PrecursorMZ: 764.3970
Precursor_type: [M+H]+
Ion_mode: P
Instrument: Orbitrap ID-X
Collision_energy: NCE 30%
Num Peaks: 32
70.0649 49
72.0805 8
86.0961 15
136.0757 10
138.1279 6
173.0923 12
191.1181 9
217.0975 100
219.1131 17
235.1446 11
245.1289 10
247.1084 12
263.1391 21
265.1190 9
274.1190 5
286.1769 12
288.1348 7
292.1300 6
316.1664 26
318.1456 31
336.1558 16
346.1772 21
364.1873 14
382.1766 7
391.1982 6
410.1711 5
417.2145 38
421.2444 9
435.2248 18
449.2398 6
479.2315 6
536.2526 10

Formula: C39H53N7O9
Precursor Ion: C39H54N7O9+
Fragments: 136.0757 C8H10NO+; 86.0961 C5H12N+; 72.0805 C4H10N+; 70.0649 C4H8N+
Rdbe: 17
Class: Amino acids, peptides, and analogues
Smiles: CCC(C)C1NC(=O)C2CCCN2C(=O)C(C(C)C)NC(=O)c2ccccc2NC(=O)C(Cc2ccc(O)cc2)NC(=O)C(C)NC(=O)C(C(C)O)NC1=O
